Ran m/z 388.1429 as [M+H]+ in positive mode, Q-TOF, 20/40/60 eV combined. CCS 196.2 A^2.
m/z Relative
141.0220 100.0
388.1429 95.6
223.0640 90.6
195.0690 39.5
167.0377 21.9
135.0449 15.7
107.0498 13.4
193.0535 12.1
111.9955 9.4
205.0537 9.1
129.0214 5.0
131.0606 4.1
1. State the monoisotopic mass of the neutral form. 387.1350
2. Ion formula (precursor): C20H23ClN3O3+
3. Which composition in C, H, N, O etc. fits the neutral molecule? C20H22ClN3O3
4. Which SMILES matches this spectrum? C(c1ccc(C(=O)O)cc1)N(C)C(=O)C1CCN(c2ccc(Cl)cn2)CC1
